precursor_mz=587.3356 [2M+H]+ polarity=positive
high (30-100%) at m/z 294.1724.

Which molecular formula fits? C14H20FN5O. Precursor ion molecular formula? C28H41F2N10O2+. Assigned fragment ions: 294.1724 C14H21FN5O+. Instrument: Bruker timsTOF Pro 2. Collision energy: stepped 20/40/60 eV. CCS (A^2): 257.4.
